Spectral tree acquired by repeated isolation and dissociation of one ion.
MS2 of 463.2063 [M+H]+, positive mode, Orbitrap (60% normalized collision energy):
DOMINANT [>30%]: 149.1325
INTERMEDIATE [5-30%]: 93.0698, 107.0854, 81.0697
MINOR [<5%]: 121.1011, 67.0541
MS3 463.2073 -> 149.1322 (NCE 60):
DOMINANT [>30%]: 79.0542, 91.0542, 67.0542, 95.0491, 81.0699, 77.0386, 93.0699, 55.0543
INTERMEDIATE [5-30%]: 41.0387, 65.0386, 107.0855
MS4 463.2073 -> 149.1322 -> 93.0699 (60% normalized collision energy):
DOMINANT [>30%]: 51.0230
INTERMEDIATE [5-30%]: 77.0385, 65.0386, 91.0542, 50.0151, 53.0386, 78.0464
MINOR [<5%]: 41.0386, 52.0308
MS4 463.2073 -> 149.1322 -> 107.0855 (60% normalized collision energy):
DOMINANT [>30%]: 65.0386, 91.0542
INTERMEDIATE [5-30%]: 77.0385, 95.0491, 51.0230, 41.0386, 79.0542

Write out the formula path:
C24H32FN2O4S+ -(C13H15FN2O4S)-> C11H17+ -(C4H8)-> C7H9+
C24H32FN2O4S+ -(C13H15FN2O4S)-> C11H17+ -(C3H6)-> C8H11+
Formula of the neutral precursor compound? C24H31FN2O4S. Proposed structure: C1C2CC3CC1CC(COc1cc(F)c(C(=O)NS(=O)(=O)N4CCC4)cc1C1CC1)(C2)C3.
